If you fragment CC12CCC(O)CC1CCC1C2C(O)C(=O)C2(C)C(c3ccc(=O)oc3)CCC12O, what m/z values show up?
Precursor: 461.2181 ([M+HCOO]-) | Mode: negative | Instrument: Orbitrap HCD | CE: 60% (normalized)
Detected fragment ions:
44.9978 1.00
277.1437 0.07 [C16H21O4-]
335.1997 0.04 [C23H27O2-]
397.2040 0.03
